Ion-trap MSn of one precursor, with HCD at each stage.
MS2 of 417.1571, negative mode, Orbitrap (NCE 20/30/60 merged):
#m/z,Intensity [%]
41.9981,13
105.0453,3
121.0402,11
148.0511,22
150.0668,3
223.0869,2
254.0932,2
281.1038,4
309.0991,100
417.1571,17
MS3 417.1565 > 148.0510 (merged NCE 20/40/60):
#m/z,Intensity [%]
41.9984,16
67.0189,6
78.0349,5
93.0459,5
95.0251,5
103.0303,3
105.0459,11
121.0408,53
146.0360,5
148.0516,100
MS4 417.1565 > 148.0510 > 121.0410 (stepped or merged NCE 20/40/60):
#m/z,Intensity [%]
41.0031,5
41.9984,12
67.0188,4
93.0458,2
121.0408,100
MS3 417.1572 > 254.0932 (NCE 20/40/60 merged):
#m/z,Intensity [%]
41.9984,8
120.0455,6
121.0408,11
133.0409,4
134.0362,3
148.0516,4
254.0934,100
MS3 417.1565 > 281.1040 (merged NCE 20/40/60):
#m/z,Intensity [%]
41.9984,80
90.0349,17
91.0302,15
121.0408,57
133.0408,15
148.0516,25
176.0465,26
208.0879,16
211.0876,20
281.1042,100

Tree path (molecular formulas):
C23H21N4O4- -(C16H15NO3)-> C7H6N3O- -(CHN)-> C6H5N2O-
C23H21N4O4- -(C9H9NO2)-> C14H12N3O2-
C23H21N4O4- -(C8H8O2)-> C15H13N4O2-
Which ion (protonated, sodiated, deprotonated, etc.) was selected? [M-H]-. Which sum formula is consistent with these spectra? C23H22N4O4. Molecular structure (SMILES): O=C(NCc1ccc(C(=O)N2CCc3c(nc[nH]c3=O)C2)cc1)OCc1ccccc1.
